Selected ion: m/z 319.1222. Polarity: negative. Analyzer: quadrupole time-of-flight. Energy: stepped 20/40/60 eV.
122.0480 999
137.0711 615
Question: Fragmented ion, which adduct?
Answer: [M-H]-
Question: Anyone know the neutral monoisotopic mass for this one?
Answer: 320.1307
Question: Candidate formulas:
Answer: C10H21ClN8S (-1.1 ppm), C15H20N4O2S (-3.8 ppm), C9H18FN8O2P (+6.4 ppm), C15H20ClF3N2 (+8.6 ppm); 50 CHNOPSFCl formulas within 10 ppm
Question: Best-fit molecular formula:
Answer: C15H20N4O2S
Question: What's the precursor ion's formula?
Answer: C15H19N4O2S-
Question: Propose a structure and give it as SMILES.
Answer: COc1ncc(C)cc1NC(=O)NC(C)(C)c1nc(C)cs1
Question: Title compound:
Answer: 1-(2-methoxy-5-methylpyridin-3-yl)-3-[2-(4-methyl-1,3-thiazol-2-yl)propan-2-yl]urea
